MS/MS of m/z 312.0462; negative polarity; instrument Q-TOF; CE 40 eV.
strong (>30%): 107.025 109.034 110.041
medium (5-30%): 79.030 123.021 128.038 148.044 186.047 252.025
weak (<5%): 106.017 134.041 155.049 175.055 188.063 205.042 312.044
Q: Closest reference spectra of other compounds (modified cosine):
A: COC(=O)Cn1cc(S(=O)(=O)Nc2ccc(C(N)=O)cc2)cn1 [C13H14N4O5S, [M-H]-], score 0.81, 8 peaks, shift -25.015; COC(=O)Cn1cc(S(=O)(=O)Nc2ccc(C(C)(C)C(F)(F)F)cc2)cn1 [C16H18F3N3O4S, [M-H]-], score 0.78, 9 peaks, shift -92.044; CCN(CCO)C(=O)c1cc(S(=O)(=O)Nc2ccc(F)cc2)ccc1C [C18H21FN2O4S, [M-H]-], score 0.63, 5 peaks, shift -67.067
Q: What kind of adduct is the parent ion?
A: [M-H]-
Q: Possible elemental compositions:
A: C12H12FN3O4S (+0.7 ppm), C20H8FNO2 (-1.4 ppm), C10H14F2NO6P (+2.5 ppm), C7H16ClN7OS2 (-3.7 ppm), C9H12N7O2PS (+7.7 ppm); 69 CHNOPSFCl formulas within 10 ppm
Q: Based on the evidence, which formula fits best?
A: C12H12FN3O4S
Q: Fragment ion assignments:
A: 252.025 C10H7FN3O2S-; 123.021 C5H3N2O2-; 110.041 C6H5FN-; 107.025 C5H3N2O-; 79.030 C4H3N2-
Q: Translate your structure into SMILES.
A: c1cc(F)ccc1NS(=O)(=O)c1cnn(CC(=O)OC)c1
